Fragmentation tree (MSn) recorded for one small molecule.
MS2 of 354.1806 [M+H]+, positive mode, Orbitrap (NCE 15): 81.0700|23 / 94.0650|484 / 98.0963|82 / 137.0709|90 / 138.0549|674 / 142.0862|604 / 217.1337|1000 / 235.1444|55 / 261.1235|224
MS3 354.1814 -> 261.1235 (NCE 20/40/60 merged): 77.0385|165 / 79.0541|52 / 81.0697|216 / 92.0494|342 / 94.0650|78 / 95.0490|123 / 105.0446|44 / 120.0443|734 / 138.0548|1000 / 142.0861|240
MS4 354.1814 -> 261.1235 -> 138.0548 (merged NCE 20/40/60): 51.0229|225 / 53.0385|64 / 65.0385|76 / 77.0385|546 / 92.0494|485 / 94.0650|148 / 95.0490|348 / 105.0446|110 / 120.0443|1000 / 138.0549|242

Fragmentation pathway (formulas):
C20H24N3O3+ -(C6H7N)-> C14H17N2O3+ -(C7H9NO)-> C7H8NO2+
1. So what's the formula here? C20H23N3O3
2. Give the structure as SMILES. O=C(Nc1ccccc1)NC1CCCC(OC(=O)Nc2ccccc2)C1
